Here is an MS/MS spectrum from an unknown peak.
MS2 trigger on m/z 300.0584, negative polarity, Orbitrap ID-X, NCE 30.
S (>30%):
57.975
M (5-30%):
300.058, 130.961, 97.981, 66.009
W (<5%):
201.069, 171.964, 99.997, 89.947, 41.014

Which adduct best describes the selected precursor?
[M-H]-
Formula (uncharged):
C10H15N5O2S2
Write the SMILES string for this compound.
C1CC(C(N)=O)CCN1C(=O)CSc1nnc(N)s1
